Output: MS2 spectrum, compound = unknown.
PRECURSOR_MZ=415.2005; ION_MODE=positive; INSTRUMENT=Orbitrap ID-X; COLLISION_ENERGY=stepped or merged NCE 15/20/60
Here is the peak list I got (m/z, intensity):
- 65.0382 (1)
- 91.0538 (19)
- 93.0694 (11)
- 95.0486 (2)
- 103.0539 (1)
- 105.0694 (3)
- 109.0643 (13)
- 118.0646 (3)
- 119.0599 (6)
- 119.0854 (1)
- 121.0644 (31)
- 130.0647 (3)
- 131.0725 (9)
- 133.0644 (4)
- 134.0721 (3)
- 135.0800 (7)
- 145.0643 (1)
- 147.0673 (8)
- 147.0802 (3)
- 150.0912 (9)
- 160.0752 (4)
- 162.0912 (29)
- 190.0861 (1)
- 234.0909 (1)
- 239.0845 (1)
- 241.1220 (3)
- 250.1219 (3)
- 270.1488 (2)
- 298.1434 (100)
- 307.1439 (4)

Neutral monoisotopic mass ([M+H]+): 415.2005 - 1.0073 = 414.1932 Da
Formula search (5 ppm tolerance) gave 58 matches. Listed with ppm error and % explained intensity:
C20H27N6O2P -0.2 ppm, 65%
C21H27ClN6O -0.6 ppm, 65%
C16H24F2N8O3 -1.7 ppm, 100%
C26H26N2O3 -2.7 ppm, 100%
C17H28FN6O3P -3.0 ppm, 100%
Equal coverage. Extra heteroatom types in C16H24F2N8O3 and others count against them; C26H26N2O3 stands (-2.7 ppm, RDBE 15).
Peak-by-peak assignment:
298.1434 C18H20NO3+, loss of C8H7N
162.0912 C10H12NO+, loss of C16H15NO2
150.0912 C9H12NO+, loss of C17H15NO2
121.0644 C8H9O+, loss of C18H18N2O2
109.0643 C7H9O+, loss of C19H18N2O2
93.0694 C7H9+, loss of C19H18N2O3
91.0538 C7H7+, loss of C19H20N2O3; benzyl/tropylium
Likely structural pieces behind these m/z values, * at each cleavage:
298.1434 *C(CNC(=O)COc1cccc(C)c1)c1ccc(OC)cc1
150.0912 *NCC(*)c1ccc(OC)cc1
121.0644 *COc1cccc(C)c1
93.0694 *c1cccc(C)c1
Compound: COc1ccc(C(CNC(=O)COc2cccc(C)c2)c2c[nH]c3ccccc23)cc1; Formula: C26H26N2O3
